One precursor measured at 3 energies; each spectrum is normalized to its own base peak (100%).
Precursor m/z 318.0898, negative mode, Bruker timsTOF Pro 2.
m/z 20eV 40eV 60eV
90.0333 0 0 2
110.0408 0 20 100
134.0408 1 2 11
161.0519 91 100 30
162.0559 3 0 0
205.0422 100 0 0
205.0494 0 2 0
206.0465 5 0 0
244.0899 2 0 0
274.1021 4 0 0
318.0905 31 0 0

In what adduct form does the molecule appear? [M-H]-. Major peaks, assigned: 161.0519 C9H6FN2-. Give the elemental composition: C15H14FN3O4. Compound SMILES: O=C(O)C1COCCN1C(=O)c1ccn(-c2ccc(F)cc2)n1.
